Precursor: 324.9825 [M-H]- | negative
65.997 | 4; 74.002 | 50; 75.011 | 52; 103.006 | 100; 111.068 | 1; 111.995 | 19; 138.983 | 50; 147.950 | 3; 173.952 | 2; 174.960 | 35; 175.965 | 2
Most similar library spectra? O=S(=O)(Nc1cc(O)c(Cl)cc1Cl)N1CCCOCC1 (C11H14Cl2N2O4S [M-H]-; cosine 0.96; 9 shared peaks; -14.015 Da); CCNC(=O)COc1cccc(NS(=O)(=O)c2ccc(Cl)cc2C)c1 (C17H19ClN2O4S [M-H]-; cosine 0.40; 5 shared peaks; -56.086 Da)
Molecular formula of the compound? C10H12Cl2N2O4S
Anyone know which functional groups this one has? phenol; aniline nitrogen; sulfonamide; benzene ring; morpholine; aryl chloride
Proposed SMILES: O=S(=O)(Nc1cc(O)c(Cl)cc1Cl)N1CCOCC1
Which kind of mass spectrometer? Bruker timsTOF Pro 2
CE: 60 eV
Collision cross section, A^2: 174.8
